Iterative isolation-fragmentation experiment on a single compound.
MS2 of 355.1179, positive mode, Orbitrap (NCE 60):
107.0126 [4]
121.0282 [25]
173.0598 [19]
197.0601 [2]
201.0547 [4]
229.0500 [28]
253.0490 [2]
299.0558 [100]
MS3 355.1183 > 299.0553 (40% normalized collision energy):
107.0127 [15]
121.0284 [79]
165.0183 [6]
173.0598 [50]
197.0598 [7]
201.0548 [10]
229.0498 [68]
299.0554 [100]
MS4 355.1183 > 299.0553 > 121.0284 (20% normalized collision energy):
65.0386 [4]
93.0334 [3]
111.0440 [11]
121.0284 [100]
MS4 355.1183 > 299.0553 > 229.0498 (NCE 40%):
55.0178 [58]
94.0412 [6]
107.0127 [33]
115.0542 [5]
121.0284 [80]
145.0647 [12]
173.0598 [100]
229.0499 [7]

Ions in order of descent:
C20H19O6+ -(C4H8)-> C16H11O6+ -(C3H2O2)-> C13H9O4+
1. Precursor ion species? [M+H-H2O]+
2. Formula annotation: C20H20O7
3. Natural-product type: Shikimates and Phenylpropanoids; Flavonoids; Flavonols
4. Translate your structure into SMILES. CC(C)(O)CCc1c(O)cc(O)c2c(=O)c(O)c(-c3ccc(O)cc3)oc12
5. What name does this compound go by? Noricaritin
6. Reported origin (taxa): Vicia faba
